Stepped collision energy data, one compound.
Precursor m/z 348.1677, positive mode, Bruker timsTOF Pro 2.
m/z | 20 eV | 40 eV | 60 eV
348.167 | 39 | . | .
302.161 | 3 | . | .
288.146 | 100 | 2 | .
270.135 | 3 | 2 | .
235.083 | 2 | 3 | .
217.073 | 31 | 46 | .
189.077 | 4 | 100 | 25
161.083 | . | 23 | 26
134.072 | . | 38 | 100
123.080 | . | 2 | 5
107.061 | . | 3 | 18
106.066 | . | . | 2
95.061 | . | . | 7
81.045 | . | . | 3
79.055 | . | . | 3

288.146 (C14H18N5O2+) dominates at low energy and 134.072 (C7H8N3+) at high energy.
- What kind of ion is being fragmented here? [M+H]+
- Propose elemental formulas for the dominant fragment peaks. 288.146 C14H18N5O2+, 217.073 C10H9N4O2+, 189.077 C9H9N4O+, 161.083 C8H9N4+, 134.072 C7H8N3+, 107.061 C6H7N2+
- Formula: C16H21N5O4
- What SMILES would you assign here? COC(=O)C(NC(=O)c1cc(=O)n(-c2nc(C)cc(C)n2)[nH]1)C(C)C
- Title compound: methyl 2-{[1-(4,6-dimethylpyrimidin-2-yl)-5-oxo-2,5-dihydro-1H-pyrazol-3-yl]formamido}-3-methylbutanoate
